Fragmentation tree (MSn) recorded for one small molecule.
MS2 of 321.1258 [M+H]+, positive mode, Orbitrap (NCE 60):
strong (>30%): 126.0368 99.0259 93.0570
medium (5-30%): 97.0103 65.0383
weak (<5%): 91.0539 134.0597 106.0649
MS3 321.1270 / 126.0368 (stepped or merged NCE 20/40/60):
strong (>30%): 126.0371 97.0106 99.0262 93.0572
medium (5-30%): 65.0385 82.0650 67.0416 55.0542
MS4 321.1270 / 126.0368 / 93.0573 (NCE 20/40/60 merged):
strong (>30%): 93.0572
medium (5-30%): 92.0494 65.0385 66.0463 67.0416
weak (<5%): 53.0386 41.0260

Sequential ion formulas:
C16H21N2O3S+, minus C10H13NO3 gives C6H8NS+, minus HS gives C6H7N+
FORMULA: C16H20N2O3S
SMILES: c1cccc(C)c1NC(=O)NCC(OCCO)c1cccs1
